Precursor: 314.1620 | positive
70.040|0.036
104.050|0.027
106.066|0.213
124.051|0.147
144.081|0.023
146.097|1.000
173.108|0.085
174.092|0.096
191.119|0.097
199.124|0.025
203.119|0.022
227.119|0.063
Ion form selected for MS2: [M+H]+
Exact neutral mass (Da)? 313.1539
Which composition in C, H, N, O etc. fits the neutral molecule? C16H19N5O2
Which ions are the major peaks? 146.097 C10H12N+, 124.051 C5H6N3O+, 106.066 C7H8N+
Which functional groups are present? amide; lactam; benzene ring
What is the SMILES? O=C(CCn1cncn1)NC1CCCN(c2ccccc2)C1=O
MS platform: Bruker timsTOF Pro 2
Which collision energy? 40 eV
CCS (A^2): 165.8
